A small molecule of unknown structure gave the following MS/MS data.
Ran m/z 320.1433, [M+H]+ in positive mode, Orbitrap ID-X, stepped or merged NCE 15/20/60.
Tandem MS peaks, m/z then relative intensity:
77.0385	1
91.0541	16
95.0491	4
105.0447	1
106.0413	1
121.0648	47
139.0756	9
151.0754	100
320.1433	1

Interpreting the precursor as [M+H]+ gives M = 320.1433 - 1.0073, i.e. 319.1360 Da.
21 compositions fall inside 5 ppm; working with C16H21N3O2S (+1.8 ppm; RDBE 8).
Fragment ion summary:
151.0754 C9H11O2+, loss of C7H11N3S
139.0756 C8H11O2+, loss of C8H11N3S
121.0648 C8H9O+, loss of C8H13N3OS; methoxybenzyl
95.0491 C6H7O+, loss of C10H15N3OS
91.0541 C7H7+, loss of C9H15N3O2S; benzyl/tropylium
Solution: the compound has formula C16H21N3O2S and SMILES COc1ccc(CNCCCSc2ncccn2)c(OC)c1.
